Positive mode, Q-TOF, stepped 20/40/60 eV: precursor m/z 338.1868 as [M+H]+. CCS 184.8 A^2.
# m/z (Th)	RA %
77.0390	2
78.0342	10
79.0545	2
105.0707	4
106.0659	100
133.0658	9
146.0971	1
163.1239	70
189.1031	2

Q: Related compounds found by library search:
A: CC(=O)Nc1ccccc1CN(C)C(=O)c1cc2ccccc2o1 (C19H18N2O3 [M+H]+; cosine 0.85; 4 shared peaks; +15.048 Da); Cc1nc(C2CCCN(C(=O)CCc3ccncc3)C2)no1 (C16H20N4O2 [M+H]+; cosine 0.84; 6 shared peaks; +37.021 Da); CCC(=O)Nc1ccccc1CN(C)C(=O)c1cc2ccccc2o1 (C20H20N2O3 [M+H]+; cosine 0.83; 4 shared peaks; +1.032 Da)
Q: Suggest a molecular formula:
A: C20H23N3O2
Q: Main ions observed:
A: 163.1239 C10H15N2+; 133.0658 C9H9O+; 106.0659 C7H8N+; 105.0707 C8H9+; 78.0342 C5H4N+
Q: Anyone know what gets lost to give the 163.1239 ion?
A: C10H9NO2
Q: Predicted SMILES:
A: CC(c1ccccn1)N(C(=O)NC1CCc2c(O)cccc21)C1CC1
